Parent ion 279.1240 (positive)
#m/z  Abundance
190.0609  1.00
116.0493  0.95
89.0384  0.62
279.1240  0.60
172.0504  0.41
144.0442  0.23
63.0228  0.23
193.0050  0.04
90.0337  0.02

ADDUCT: [M+H]+
NEUTRAL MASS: 278.1168
CANDIDATE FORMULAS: C16H14N4O (-0.1 ppm), C12H19FO6 (+0.6 ppm), C13H23FOS2 (-2.6 ppm), C11H14F4N4 (+4.5 ppm), C15H18O5 (+4.7 ppm); 11 CHNOPSFCl formulas within 5 ppm
FORMULA: C16H14N4O
SMILES: O=C(NCc1ccccc1)c1cc(-c2ccncc2)n[nH]1
INSTRUMENT: Orbitrap ID-X, MSn scans merged into one pseudo-MS2
COLLISION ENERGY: merged NCE 20/30/40/60
